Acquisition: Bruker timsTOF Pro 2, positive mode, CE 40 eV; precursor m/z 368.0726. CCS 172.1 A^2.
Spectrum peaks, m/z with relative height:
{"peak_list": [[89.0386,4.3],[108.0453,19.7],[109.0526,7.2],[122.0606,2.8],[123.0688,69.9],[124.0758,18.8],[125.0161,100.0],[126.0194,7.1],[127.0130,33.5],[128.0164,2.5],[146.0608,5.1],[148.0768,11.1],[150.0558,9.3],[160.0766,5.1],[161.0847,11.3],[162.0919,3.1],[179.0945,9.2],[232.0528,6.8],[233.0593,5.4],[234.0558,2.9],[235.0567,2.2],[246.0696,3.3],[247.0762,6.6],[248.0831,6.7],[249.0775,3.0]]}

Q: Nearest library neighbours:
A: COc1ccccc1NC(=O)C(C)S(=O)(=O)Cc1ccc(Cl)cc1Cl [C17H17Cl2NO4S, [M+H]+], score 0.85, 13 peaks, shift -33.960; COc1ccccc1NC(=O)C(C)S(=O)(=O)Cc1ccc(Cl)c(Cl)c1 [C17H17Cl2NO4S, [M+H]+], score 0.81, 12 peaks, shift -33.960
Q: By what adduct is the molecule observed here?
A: [M+H]+
Q: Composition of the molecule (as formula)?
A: C17H18ClNO4S
Q: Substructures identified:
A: amide; sulfone; methoxy; benzene ring; aryl chloride
Q: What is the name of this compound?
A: 2-[(3-chlorophenyl)methanesulfonyl]-N-(2-methoxyphenyl)propanamide
Q: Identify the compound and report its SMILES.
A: COc1ccccc1NC(=O)C(C)S(=O)(=O)Cc1cccc(Cl)c1
